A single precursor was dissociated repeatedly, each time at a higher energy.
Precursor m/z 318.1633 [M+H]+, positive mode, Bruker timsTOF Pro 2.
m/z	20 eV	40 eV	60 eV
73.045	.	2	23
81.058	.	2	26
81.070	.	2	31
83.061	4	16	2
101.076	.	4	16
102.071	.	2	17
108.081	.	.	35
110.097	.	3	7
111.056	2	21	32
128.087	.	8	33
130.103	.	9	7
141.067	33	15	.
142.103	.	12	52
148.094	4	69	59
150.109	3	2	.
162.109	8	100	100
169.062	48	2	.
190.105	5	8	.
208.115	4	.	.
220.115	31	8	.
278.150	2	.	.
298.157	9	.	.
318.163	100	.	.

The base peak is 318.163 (C14H22F2N3O3+) when the collision energy is low and 162.109 (C8H14F2N+) when it is high.
fragments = 220.115 C10H16F2NO2+; 169.062 C7H9N2O3+; 162.109 C8H14F2N+; 148.094 C7H12F2N+; 142.103 C8H13FN+; 128.087 C7H11FN+; 108.081 C7H10N+; 102.071 C5H9FN+
formula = C14H21F2N3O3
name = 1-(4,4-difluoro-3,5-dimethylpiperidin-1-yl)-2-[(3-ethyl-1,2,4-oxadiazol-5-yl)methoxy]ethan-1-one
smiles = CCc1noc(COCC(=O)N2CC(C)C(F)(F)C(C)C2)n1
